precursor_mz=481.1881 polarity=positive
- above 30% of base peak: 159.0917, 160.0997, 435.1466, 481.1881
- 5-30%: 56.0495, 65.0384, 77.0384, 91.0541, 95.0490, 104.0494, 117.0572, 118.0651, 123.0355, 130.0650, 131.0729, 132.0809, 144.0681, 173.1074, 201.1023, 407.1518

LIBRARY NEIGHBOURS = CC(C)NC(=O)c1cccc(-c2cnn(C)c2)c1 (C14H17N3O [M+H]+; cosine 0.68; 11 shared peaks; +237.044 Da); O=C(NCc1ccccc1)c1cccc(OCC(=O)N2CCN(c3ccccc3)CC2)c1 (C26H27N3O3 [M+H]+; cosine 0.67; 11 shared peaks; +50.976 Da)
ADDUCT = [M+H]+
FORMULA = C25H25FN4O5
DIAGNOSTIC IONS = 77.0384 = phenyl
SMILES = CCOC(=O)c1nn(-c2ccc(F)cc2)c(=O)cc1OCC(=O)N1CCN(c2ccccc2)CC1
INSTRUMENT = Orbitrap ID-X, MSn scans merged into one pseudo-MS2
COLLISION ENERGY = stepped or merged NCE 20/30/40/60
